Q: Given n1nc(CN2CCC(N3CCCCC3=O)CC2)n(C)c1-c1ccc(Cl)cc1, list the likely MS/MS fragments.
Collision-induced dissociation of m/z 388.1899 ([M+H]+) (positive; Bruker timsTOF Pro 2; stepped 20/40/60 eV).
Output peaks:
mz, I(rel) %, assignment
82.065, 5, C5H8N+
96.082, 26, C6H10N+
98.097, 3, C6H12N+
124.113, 4, C8H14N+
138.092, 5, C8H12NO+
152.108, 100, C9H14NO+
166.123, 7, C10H16NO+
195.150, 87, C11H19N2O+
388.191, 35, C20H27ClN5O+
Collision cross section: 198.2
